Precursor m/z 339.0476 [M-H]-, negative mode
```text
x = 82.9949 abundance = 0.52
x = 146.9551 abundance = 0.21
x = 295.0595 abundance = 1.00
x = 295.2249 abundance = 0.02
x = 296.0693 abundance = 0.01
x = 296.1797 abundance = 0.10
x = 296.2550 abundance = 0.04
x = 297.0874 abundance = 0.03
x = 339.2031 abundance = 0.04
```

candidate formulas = C14H16N2O4S2 (-0.8 ppm), C7H19ClFN4O4PS (+3.4 ppm), C20H6F2N4 (-3.5 ppm), C17H10ClFN4O (+6.4 ppm), C9H14ClFN6O3S (+8.3 ppm); 119 CHNOPSFCl formulas within 10 ppm
formula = C14H16N2O4S2
rdbe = 8
smiles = CC(C)N(Cc1cccnc1)S(=O)(=O)c1csc(C(=O)O)c1
instrument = Bruker timsTOF Pro 2
collision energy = 20/40/60 eV combined
ccs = 255.5
